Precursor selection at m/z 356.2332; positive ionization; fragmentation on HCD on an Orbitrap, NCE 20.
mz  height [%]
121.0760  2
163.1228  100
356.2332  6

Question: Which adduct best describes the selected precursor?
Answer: [M+H]+
Question: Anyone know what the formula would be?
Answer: C21H29N3O2
Question: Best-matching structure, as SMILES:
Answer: CC(C)Oc1cccc(CC(=O)NC2CCCc3cn(C(C)C)nc32)c1
